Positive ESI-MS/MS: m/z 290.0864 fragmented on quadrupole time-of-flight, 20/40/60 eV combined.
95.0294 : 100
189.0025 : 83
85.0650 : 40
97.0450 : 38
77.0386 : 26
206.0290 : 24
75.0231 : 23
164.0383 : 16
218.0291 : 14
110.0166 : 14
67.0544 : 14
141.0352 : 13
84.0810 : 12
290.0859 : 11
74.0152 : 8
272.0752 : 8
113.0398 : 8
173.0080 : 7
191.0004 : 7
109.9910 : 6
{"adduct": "[M+H]+", "candidate_formulas": "C12H16FNO4S (+2.5 ppm), C13H9F2N5O (+5.6 ppm), C10H16ClN5OS (+9.4 ppm); 34 CHNOPSFCl formulas within 10 ppm", "formula": "C12H16FNO4S", "diagnostic_ions": "77.0386 = phenyl", "groups": "methoxy; sulfonamide; benzene ring; aryl fluoride", "smiles": "COc1ccc(F)cc1S(=O)(=O)NCC1CCCO1", "name": "5-fluoro-2-methoxy-N-[(oxolan-2-yl)methyl]benzene-1-sulfonamide"}
